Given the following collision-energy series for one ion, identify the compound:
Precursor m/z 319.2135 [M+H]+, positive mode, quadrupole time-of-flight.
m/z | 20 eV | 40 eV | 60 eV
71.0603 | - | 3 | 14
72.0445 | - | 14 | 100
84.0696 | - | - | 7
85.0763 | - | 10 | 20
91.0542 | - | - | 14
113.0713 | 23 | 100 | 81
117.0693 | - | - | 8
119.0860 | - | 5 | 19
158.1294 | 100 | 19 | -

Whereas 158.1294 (C7H16N3O+) is the most intense fragment under gentle conditions, 72.0445 (C3H6NO+) prevails under harsh ones.
Determine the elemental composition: C17H26N4O2
Tentative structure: Cc1cccc(CCNC(=O)N2CCN(C(=O)N(C)C)CC2)c1
